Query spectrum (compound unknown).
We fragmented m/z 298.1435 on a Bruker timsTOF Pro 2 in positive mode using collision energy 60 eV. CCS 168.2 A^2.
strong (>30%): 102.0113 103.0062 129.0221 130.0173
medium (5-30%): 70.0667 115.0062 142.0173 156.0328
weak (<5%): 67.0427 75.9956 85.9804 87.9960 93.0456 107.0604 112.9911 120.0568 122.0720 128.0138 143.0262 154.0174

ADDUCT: [M+H]+
FORMULA: C13H20ClN5O
SMILES: CC(C)N(C)C(=O)N1CCN(c2ncncc2Cl)CC1
